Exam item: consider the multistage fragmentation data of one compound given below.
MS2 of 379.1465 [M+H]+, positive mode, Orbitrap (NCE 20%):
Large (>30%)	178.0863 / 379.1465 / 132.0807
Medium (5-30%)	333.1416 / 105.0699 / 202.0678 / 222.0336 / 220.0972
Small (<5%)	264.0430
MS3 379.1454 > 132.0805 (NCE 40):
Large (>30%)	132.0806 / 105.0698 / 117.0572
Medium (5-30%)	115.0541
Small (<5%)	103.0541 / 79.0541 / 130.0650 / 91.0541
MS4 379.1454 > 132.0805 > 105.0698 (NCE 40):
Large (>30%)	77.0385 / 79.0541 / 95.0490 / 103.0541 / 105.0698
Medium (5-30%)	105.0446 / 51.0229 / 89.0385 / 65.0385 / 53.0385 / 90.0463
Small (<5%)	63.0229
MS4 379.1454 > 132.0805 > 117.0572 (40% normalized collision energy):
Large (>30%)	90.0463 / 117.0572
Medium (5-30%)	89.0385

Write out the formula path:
C19H21F2N2O4+ -(C10H11F2NO4)-> C9H10N+ -(CHN)-> C8H9+
C19H21F2N2O4+ -(C10H11F2NO4)-> C9H10N+ -(CH3)-> C8H7N+
Proposed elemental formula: C19H20F2N2O4. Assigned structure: O=C(CC(NCCc1ccccc1)C(=O)O)Nc1ccc(OC(F)F)cc1.
